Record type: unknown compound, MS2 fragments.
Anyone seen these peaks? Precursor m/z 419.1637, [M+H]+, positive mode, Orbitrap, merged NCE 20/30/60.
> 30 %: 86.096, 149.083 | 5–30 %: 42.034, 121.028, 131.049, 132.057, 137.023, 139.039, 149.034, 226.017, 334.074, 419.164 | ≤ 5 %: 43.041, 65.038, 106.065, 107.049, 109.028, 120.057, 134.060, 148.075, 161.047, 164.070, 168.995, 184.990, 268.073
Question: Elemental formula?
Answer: C21H26N2O5S
Question: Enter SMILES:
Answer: COc1ccccc1C(CNS(=O)(=O)c1ccc2c(c1)OCO2)N1CCCCC1
